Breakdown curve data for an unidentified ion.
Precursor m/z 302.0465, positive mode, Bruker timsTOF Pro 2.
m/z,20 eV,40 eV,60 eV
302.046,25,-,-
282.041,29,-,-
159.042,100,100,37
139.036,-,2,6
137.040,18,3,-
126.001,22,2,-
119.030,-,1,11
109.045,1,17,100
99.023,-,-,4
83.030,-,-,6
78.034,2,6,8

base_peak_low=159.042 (C8H6F3+); base_peak_high=109.045 (C7H6F+)
What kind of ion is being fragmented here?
[M+H]+
Annotate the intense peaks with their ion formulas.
282.041 C13H10F2NO2S+, 159.042 C8H6F3+, 126.001 C5H4NOS+, 119.030 C8H4F+, 109.045 C7H6F+
MolecularFormula:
C13H10F3NO2S
2D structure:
O=S(=O)(Cc1ccccc1C(F)(F)F)c1ccccn1
